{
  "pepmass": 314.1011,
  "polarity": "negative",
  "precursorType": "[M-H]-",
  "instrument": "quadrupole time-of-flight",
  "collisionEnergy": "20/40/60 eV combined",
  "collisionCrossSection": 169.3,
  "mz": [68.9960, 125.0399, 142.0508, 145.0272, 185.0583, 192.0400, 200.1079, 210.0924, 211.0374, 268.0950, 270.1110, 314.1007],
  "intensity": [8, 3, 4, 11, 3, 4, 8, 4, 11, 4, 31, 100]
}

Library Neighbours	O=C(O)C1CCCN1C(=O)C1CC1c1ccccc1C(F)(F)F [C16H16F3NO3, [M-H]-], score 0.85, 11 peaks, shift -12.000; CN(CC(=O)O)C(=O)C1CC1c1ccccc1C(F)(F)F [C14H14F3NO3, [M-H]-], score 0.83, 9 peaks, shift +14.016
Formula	C15H16F3NO3
Precursor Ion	C15H15F3NO3-
Fragments	270.1110 C14H15F3NO-, 211.0374 C11H6F3O-, 200.1079 C13H14NO-, 145.0272 C7H4F3-, 68.9960 CF3-
Groups	carboxylic acid, amide, benzene ring, trifluoromethyl
Smiles	CC(C(=O)O)N(C)C(=O)C1CC1c1ccccc1C(F)(F)F
